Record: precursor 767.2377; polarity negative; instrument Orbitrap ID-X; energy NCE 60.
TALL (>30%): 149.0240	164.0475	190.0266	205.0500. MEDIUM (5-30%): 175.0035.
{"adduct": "[M-H]-", "formula": "C35H44O19", "rdbe": "14", "class": "Cinnamic acids and derivatives", "np_class": "Shikimates and Phenylpropanoids; Lignans", "groups": "ester, phenol, alcohol, methoxy, glycoside, benzene ring", "smiles": "COc1cc(C=CC(=O)OCC2OC(OC3(CO)OC(CO)C(O)C3OC(=O)C=Cc3cc(OC)c(OC)c(OC)c3)C(O)C(O)C2O)cc(OC)c1O", "name": "Tenuifoliside C", "reported_from": "Polygala tenuifolia, Polygala sibirica, Polygala glomerata and 4 more"}
